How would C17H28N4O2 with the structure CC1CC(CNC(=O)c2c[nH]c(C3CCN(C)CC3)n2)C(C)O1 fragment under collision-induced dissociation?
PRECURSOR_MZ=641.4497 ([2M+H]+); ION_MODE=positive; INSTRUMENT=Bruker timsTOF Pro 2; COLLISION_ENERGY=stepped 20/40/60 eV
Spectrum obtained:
321.229|1.00
192.113|0.25
